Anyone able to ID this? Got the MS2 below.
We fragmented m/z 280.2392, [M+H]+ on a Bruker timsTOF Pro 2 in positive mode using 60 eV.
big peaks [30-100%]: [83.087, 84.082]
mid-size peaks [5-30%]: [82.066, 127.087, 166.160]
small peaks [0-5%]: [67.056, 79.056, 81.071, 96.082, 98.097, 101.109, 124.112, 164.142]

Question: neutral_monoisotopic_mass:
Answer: 279.2311
Question: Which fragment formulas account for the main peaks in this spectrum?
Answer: 166.160 C11H20N+, 127.087 C6H11N2O+, 124.112 C8H14N+, 98.097 C6H12N+, 84.082 C5H10N+, 83.087 C6H11+, 82.066 C5H8N+
Question: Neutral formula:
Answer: C16H29N3O
Question: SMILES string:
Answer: O=C(NCC1CC1)NC1CCN(C2CCCCC2)CC1
Question: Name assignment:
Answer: 1-(1-cyclohexylpiperidin-4-yl)-3-(cyclopropylmethyl)urea
